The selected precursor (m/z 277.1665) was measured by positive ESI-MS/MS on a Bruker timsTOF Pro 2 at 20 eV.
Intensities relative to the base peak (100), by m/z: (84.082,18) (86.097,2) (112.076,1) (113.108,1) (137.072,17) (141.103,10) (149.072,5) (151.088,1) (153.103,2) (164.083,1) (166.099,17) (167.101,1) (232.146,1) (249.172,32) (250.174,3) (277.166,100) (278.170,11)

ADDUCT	[M+H]+
FORMULA	C14H20N4O2
GROUPS	lactam, methoxy, tertiary amine, pyrimidine
SMILES	COc1ncnc2c1CN(C1CCCCNC1=O)CC2
